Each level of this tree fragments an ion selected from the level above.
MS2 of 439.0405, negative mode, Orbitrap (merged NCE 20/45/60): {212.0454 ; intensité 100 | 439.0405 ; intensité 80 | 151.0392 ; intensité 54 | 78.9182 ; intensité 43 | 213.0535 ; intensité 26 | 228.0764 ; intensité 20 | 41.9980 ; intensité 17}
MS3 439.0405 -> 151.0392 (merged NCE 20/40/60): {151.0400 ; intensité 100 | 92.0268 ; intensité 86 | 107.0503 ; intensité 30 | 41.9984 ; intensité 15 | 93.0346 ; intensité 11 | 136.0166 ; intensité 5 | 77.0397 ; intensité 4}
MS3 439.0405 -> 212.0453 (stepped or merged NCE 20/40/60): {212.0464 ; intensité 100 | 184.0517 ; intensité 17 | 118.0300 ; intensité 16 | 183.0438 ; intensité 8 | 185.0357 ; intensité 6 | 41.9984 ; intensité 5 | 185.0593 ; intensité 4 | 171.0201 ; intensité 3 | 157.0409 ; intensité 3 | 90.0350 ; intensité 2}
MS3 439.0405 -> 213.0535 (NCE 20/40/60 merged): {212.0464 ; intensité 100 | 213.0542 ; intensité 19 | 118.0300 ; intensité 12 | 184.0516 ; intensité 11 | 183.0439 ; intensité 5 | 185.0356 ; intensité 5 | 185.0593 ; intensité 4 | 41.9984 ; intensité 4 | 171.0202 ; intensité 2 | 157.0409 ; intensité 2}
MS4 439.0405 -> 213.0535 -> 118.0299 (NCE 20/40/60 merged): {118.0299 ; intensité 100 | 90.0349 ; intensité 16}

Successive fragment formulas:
C20H16BrN4O3- -(C9H10BrNO)-> C11H6N3O2-
C20H16BrN4O3- -(C9H9BrNO)-> C11H7N3O2- -(C4H3N2O)-> C7H4NO-
{"adduct": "[M-H]-", "formula": "C20H17BrN4O3", "smiles": "COc1ccc(C(=O)Nc2nccnc2C(=O)NCc2ccc(Br)cc2)cc1", "name": "N-[(4-BROMOPHENYL)METHYL]-3-(4-METHOXYBENZAMIDO)PYRAZINE-2-CARBOXAMIDE"}
